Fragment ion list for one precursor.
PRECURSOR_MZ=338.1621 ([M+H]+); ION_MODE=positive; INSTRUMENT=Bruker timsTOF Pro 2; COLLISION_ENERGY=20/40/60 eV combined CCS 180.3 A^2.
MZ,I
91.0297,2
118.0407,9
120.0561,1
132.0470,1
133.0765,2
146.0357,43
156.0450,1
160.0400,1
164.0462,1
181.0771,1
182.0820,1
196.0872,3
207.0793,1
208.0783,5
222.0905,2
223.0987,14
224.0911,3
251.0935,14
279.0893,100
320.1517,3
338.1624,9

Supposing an [M+H]+ ion, M works out to 338.1621 - 1.0073 = 337.1548 Da.
Considering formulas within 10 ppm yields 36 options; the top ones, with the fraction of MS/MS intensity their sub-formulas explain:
C16H24N3O3P -2.1 ppm, 93%
C17H24ClN3O2 -2.6 ppm, 93%
C18H19N5O2 +2.8 ppm, 98%
Going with C18H19N5O2 here - most fragments fit it, +2.8 ppm off, RDBE 12.
Main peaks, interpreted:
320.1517 C18H18N5O+, loss of water (H2O)
279.0893 C15H11N4O2+, loss of C3H9N
251.0935 C14H11N4O+, loss of C4H9NO
223.0987 C13H11N4+, loss of C5H9NO2
146.0357 C7H4N3O+, loss of C11H16N2O
118.0407 C6H4N3+, loss of C12H16N2O2
Parts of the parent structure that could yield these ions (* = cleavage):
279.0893 *C(=O)c1cc(NC(=O)c2cn3cccnc3n2)ccc1C
251.0935 *c1cc(NC(=O)c2cn3cccnc3n2)ccc1C
146.0357 *C(=O)c1cn2cccnc2n1
118.0407 *c1cn2cccnc2n1
This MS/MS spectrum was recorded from Cc1ccc(NC(=O)c2cn3cccnc3n2)cc1C(=O)NC(C)C, which has the formula C18H19N5O2.
